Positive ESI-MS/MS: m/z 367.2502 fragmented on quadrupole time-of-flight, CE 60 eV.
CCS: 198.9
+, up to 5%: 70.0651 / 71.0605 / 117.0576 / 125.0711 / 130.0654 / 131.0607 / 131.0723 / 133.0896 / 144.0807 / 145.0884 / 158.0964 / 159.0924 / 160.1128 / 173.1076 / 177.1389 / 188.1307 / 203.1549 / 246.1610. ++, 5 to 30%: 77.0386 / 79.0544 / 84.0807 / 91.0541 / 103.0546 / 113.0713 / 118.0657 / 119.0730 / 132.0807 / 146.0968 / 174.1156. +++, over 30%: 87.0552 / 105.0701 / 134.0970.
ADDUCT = [M+H]+
CANDIDATE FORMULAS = C19H39FOS2 (+0.8 ppm), C14H32ClFN8 (+1.8 ppm), C22H30N4O (+2.6 ppm), C19H34N4OS (-6.6 ppm); 27 CHNOPSFCl formulas within 10 ppm
FORMULA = C22H30N4O
FRAGMENTS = 134.0970 C9H12N+; 105.0701 C8H9+; 87.0552 C3H7N2O+
SMILES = Cc1cccc(N2CCN(CCNC(=O)NC(C)c3ccccc3)CC2)c1
NAME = 3-{2-[4-(3-methylphenyl)piperazin-1-yl]ethyl}-1-(1-phenylethyl)urea
